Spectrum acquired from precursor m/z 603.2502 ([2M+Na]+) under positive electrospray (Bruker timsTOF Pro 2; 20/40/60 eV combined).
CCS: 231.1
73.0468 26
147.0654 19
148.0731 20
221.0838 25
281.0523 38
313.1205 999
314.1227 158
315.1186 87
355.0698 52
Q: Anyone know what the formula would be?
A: C12H22N2O4S
Q: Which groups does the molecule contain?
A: carboxylic acid; sulfonamide; piperidine; pyrrolidine
Q: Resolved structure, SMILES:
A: CC1CN(S(=O)(=O)N2CCCC2C)CCC1C(=O)O
